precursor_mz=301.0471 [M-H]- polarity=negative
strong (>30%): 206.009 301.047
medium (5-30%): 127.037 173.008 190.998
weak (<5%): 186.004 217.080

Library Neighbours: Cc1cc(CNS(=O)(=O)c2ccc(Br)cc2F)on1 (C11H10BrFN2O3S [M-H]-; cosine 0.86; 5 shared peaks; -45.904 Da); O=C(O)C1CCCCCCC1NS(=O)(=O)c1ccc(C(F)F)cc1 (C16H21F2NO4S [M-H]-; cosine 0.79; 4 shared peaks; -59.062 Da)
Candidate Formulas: C8H16Cl2N4O4 (-1.6 ppm), C12H12F2N2O3S (+2.3 ppm), C11H17ClF2O3S (-3.7 ppm), C9H10F4N2O5 (+5.9 ppm); 66 CHNOPSFCl formulas within 10 ppm
Formula: C12H12F2N2O3S
Rdbe: 7
Smiles: Cc1cc(CNS(=O)(=O)c2cc(F)c(C)cc2F)on1
Instrument: Bruker timsTOF Pro 2
Collision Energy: 20 eV
Ccs: 164.1
